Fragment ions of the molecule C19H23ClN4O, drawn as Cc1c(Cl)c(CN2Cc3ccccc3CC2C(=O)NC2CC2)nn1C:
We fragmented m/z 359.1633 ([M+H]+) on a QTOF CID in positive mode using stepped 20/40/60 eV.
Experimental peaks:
130.0660 7 C9H8N+
143.0382 100 C6H8ClN2+
145.0401 4
274.1111 70 C15H17ClN3+
359.1637 30 C19H24ClN4O+
